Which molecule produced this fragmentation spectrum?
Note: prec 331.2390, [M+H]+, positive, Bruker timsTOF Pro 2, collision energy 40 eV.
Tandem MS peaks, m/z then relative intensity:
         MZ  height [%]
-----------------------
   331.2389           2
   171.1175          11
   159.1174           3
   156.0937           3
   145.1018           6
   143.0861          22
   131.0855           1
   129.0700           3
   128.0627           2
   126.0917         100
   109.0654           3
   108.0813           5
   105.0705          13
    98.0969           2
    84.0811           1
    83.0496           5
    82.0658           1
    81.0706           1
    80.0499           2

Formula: C20H30N2O2
Smiles: Cc1ccccc1C1(CNC(=O)CC2CCCNC2)CCOCC1
